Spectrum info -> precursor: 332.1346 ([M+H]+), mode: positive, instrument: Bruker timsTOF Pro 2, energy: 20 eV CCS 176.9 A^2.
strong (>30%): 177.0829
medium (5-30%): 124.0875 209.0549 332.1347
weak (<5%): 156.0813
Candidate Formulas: C13H25ClF2NO2P (-1.9 ppm), C16H18FN5S (+1.9 ppm), C14H25Cl2F2NO (-2.4 ppm), C12H24ClF2N3OS (-7.1 ppm); 52 CHNOPSFCl formulas within 10 ppm
Formula: C16H18FN5S
Fragments: 209.0549 C10H10FN2S+; 177.0829 C10H10FN2+; 124.0875 C6H10N3+
Groups: thioether; benzene ring; imidazole; aryl fluoride
Smiles: C=CCn1c(C)nnc1SCc1nc2cc(F)ccc2n1CC
Name: 1-ethyl-5-fluoro-2-({[5-methyl-4-(prop-2-en-1-yl)-4H-1,2,4-triazol-3-yl]sulfanyl}methyl)-1H-1,3-benzodiazole
